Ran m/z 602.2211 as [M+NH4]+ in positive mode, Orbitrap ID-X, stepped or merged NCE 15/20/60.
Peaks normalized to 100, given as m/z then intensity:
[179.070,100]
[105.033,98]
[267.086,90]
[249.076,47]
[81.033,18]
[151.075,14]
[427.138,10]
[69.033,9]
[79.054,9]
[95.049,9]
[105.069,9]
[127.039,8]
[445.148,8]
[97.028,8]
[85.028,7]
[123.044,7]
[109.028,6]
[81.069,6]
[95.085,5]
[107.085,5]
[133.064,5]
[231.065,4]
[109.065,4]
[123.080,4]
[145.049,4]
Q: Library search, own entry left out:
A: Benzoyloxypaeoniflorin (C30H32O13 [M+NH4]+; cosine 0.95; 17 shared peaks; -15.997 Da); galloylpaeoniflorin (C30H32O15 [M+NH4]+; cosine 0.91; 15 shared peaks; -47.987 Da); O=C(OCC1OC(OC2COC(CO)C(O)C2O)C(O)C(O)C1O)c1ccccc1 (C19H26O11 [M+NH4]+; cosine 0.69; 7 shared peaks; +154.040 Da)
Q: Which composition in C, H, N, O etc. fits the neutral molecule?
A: C30H32O12
Q: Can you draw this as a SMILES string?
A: CC12CC3(O)OC(O1)C1(COC(=O)c4ccccc4)C3CC21OC1OC(COC(=O)c2ccccc2)C(O)C(O)C1O
Q: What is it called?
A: Benzoylpaeoniflorin
Q: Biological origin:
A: Paeonia lactiflora, Paeonia emodi and 6 more
